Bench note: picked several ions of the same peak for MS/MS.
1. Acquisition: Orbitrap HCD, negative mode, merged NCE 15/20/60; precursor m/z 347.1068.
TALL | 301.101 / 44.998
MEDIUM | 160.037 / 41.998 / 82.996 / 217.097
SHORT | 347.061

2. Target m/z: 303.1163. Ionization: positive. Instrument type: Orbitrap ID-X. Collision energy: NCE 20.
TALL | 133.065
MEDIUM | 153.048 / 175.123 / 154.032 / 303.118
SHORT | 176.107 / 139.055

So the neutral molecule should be 302.1086 from 347.1068 as [M+HCOO]-; 302.1090 from 303.1163 as [M+H]+.
FORMULA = C16H18N2O2S
FRAGMENTS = from the [M+HCOO]- precursor, 301.101 C16H17N2O2S-; 217.097 C12H13N2O2-; 82.996 C4H3S-; 41.998 CNO-
SMILES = Cc1ccc(C(=O)NCCNC(=O)c2cccs2)cc1C
